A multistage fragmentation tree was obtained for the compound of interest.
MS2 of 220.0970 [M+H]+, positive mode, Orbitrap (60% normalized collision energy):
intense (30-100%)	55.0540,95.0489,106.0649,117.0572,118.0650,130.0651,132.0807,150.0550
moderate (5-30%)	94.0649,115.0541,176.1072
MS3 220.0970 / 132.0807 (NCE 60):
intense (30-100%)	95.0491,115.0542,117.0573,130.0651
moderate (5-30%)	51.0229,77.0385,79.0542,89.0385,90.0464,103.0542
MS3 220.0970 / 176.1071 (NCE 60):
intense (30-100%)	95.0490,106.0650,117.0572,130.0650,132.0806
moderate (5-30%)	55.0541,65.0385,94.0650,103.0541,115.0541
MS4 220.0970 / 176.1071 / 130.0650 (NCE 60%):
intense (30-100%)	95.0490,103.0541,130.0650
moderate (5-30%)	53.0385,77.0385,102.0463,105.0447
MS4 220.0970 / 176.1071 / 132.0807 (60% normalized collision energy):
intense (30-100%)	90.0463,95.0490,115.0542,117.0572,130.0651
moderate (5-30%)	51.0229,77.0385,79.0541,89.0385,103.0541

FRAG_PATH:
C12H14NO3+, minus C3H4O3 gives C9H10N+
C12H14NO3+, minus CO2 gives C11H14NO+, minus C2H6O gives C9H8N+
C12H14NO3+, minus CO2 gives C11H14NO+, minus C2H4O gives C9H10N+
1. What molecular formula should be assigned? C12H13NO3
2. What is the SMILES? O=C(O)c1ccc(N2CCCCC2=O)cc1
